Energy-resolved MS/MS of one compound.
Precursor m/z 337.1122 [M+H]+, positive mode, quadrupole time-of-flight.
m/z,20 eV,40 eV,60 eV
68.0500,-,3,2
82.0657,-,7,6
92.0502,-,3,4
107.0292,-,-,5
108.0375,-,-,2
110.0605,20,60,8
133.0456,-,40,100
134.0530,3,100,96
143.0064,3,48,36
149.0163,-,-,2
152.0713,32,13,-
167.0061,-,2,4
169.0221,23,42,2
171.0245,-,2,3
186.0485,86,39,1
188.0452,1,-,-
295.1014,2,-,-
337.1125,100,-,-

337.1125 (C17H19ClFN2O2+) rules the low-energy spectrum, and 133.0456 (C9H6F+) rules the high-energy one.
1. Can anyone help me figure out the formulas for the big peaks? 186.0485 C9H10ClFN+, 169.0221 C9H7ClF+, 152.0713 C8H10NO2+, 143.0064 C7H5ClF+, 134.0530 C9H7F+, 133.0456 C9H6F+, 110.0605 C6H8NO+
2. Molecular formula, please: C17H18ClFN2O2
3. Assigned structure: Cc1noc(C)c1CCC(=O)NC1CC1c1ccc(Cl)c(F)c1
